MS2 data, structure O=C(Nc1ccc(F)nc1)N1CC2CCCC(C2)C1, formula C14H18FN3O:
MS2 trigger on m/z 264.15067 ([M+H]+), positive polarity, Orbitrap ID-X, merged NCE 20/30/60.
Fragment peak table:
67.05391:33[C5H7+] 81.06953:4[C6H9+] 109.10095:16[C8H13+] 126.12756:59[C8H16N+] 139.03002:100[C6H4FN2O+] 152.10692:13[C9H14NO+] 264.15043:95[C14H19FN3O+]
